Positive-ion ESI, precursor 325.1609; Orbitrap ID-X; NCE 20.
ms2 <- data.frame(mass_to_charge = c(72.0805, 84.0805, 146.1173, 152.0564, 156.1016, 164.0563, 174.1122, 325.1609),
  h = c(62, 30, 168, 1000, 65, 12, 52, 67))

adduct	[M+H]+
formula	C13H20N6O4
name	Valacyclovir
smiles	CC(C)C(N)C(=O)OCCOCn1cnc2c(=O)nc(N)[nH]c21
